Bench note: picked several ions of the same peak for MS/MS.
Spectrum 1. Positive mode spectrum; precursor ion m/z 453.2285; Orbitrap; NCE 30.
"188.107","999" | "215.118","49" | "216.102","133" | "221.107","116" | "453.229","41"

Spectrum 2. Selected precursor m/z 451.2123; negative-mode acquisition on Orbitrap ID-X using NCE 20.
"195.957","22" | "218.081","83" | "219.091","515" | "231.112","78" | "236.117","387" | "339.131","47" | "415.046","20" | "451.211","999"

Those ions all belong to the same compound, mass 452.2212 from 453.2285 as [M+H]+; 452.2196 from 451.2123 as [M-H]-.
Q: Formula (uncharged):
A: C28H28N4O2
Q: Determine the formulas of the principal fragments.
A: from the [M-H]- precursor, 236.117 C15H14N3-; 231.112 C13H15N2O2-; 219.091 C15H11N2-
Q: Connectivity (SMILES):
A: CC(C)C(C(=O)NC(Cc1ccccc1)c1nc2ccccc2[nH]1)N1Cc2ccccc2C1=O
